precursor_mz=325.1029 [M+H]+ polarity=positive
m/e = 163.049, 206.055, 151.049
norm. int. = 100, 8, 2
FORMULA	C13H11F3N6O
GROUPS	benzene ring, imidazole, trifluoromethyl
SMILES	O=c1n(Cc2nccn2CC(F)(F)F)nnn1-c1ccccc1
INSTRUMENT	Bruker timsTOF Pro 2
COLLISION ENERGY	40 eV
CCS	169.0
